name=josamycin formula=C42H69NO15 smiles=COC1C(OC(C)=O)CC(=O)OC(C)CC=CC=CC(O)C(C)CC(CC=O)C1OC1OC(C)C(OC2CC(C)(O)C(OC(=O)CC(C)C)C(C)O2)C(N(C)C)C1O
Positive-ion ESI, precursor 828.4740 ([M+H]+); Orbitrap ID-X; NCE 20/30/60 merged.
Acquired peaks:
S > 30 %: 109.0647 [C7H9O+], 174.1128 [C8H16NO3+]
M 5–30 %: 57.0698 [C4H9+], 79.0540 [C6H7+], 83.0489 [C5H7O+], 88.0757 [C4H10NO+], 156.1021 [C8H14NO2+], 229.1442 [C12H21O4+]
W ≤ 5 %: 81.0697 [C6H9+], 85.0647 [C5H9O+], 98.0963 [C6H12N+], 127.0751 [C7H11O2+]
